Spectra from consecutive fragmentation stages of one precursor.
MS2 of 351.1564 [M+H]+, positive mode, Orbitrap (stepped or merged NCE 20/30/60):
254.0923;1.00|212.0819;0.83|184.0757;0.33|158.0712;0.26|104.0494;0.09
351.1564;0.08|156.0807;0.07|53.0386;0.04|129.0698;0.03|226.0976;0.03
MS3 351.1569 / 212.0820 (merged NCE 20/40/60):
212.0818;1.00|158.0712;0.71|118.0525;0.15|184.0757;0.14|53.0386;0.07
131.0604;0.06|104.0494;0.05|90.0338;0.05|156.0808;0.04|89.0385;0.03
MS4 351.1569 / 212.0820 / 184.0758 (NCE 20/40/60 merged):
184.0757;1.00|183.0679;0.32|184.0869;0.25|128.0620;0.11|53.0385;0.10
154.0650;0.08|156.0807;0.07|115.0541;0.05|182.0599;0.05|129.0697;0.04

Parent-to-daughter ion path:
C18H19N6O2+, minus C6H9N3O gives C12H10N3O+, minus N2 gives C12H10NO+
- Neutral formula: C18H18N6O2
- Identify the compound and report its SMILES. Cc1nc2c3ccccc3[nH]n2c(=O)c1CCC(=O)Nc1cnn(C)c1
- Common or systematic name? EiM08-38283
